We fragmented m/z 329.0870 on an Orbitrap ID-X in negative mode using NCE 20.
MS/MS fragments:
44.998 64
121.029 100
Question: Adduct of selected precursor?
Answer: [M+HCOO]-
Question: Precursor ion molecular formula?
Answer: C14H17O9-
Question: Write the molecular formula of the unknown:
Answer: C13H16O7
Question: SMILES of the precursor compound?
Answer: OC1C(CO)OC(Oc2ccccc2C=O)C(O)C1O
Question: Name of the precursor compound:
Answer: Helicin
Question: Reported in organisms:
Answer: Crepis foetida
